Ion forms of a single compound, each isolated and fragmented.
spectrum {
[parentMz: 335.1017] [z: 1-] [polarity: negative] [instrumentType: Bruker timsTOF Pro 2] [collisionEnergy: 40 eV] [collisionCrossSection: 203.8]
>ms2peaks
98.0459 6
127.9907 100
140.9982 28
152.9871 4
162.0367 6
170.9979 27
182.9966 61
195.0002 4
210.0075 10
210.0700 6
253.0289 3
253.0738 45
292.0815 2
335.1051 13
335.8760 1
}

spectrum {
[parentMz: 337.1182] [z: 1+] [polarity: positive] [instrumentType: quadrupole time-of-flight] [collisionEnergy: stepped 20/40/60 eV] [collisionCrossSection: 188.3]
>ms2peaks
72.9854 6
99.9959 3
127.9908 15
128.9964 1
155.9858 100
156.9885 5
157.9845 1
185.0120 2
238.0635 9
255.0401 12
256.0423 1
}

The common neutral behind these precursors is 336.1090 from 335.1017 as [M-H]-; 336.1109 from 337.1182 as [M+H]+.
Q: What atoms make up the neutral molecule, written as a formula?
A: C14H17ClN6O2
Q: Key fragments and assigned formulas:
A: from the [M+H]+ precursor, 255.0401 C8H8ClN6O2+, 238.0635 C12H13ClNO2+, 155.9858 C6H3ClNO2+, 127.9908 C5H3ClNO+
Q: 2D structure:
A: O=C(NCc1nnn[nH]1)c1cnc(OC2CCCCC2)c(Cl)c1
Q: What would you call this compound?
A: 5-chloro-6-(cyclohexyloxy)-N-[(1H-1,2,3,4-tetrazol-5-yl)methyl]pyridine-3-carboxamide
